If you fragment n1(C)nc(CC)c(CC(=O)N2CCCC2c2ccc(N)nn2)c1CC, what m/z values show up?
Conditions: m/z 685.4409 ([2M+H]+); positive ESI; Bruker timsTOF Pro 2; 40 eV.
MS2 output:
"MZ","Relative intensity","Ion"
"343.2246","100","C18H27N6O+"
"165.1143","19","C8H13N4+"
"151.1226","4","C9H15N2+"
"148.0877","3","C8H10N3+"
